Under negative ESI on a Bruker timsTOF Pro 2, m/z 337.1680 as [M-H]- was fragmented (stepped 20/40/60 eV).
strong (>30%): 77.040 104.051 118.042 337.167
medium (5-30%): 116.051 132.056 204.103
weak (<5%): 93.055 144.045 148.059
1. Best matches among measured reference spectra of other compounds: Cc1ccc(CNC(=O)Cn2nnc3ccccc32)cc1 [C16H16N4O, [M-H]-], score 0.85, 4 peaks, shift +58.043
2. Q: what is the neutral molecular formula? C19H22N4O2
3. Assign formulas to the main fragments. 204.103 C12H14NO2-; 118.042 C6H4N3-; 116.051 C8H6N-; 104.051 C7H6N-; 77.040 C6H5-
4. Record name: 2-(1H-1,2,3-benzotriazol-1-yl)-N-({4-[(propan-2-yloxy)methyl]phenyl}methyl)acetamide
5. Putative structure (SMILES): CC(C)OCc1ccc(CNC(=O)Cn2nnc3ccccc32)cc1
